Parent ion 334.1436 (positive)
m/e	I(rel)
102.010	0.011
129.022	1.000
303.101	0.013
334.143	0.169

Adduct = [M+H]+
Candidate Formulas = C13H20F5NO3 (0.0 ppm), C16H20ClN5O (+2.1 ppm), C16H19F4NO2 (+3.4 ppm), C18H20FNO4 (-3.9 ppm), C11H22F3N3O3S (+8.8 ppm); 53 CHNOPSFCl formulas within 10 ppm
Formula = C16H20ClN5O
Groups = lactam; secondary amine; pyridine; pyrazole; aryl chloride
Smiles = CN1C(=O)CC(CNCc2c(Cl)cnn2C)C1c1cccnc1
Name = (4S,5R)-4-({[(4-chloro-1-methyl-1H-pyrazol-5-yl)methyl]amino}methyl)-1-methyl-5-(pyridin-3-yl)pyrrolidin-2-one
Instrument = Bruker timsTOF Pro 2
Collision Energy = stepped 20/40/60 eV
Ccs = 174.5
